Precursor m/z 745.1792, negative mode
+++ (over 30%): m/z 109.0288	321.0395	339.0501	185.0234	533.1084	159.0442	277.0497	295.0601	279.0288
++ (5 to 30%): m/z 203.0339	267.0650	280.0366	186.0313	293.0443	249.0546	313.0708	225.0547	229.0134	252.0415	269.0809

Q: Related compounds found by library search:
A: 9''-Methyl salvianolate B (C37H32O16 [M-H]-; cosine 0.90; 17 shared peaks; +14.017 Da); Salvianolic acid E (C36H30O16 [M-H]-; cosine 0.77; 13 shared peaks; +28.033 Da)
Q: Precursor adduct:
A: [M-H]-
Q: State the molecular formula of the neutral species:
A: C38H34O16
Q: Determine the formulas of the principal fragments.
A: 339.0501 C18H11O7-; 321.0395 C18H9O6-; 109.0288 C6H5O2-
Q: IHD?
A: 22
Q: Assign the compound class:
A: 2-arylbenzofuran flavonoids
Q: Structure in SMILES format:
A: O(C(=O)C=Cc1ccc(O)c2c1C(C(=O)OC(Cc1ccc(O)c(O)c1)C(=O)OC)C(c1ccc(O)c(O)c1)O2)C(Cc1ccc(O)c(O)c1)C(=O)OC
Q: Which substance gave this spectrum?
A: Dimethyl lithospermate B
Q: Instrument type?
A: Orbitrap ID-X
Q: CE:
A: NCE 20/30/60 merged
